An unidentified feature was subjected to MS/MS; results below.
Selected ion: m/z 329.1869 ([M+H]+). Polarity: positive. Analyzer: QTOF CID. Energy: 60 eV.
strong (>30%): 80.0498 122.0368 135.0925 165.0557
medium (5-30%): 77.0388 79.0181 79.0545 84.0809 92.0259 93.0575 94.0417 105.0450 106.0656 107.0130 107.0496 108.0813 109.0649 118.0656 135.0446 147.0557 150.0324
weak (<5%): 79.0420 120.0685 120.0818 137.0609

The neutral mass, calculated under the [M+H]+ assumption, is 329.1869 - 1.0073 = 328.1796 Da.
Formula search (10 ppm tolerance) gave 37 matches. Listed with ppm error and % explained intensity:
C16H25FN2O4 -0.6 ppm, 99%
C19H24N2O3 +2.8 ppm, 100%
C16H28N2O3S -7.4 ppm, 99%
C19H24N2O3 (+2.8 ppm, RDBE 9) gives the best fit to the product ions.
Identify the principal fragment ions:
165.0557 C9H9O3+, loss of C10H16N2
135.0925 C8H11N2+, loss of C11H14O3
122.0368 C7H6O2+, loss of C12H19N2O
106.0656 C7H8N+, loss of C12H17NO3
93.0575 C6H7N+, loss of C13H18NO3
80.0498 C5H6N+, loss of C14H19NO3
77.0388 C6H5+, loss of C13H20N2O3; phenyl
Suggested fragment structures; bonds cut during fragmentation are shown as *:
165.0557 *C(=O)c1ccc(OC)cc1OC
106.0656 *CC(*)c1ccncc1
93.0575 *C(*)c1ccncc1
80.0498 *c1ccncc1
It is N-ethyl-2,4-dimethoxy-N-[1-(pyridin-4-yl)propyl]benzamide, C19H24N2O3; SMILES string CCC(c1ccncc1)N(CC)C(=O)c1ccc(OC)cc1OC.
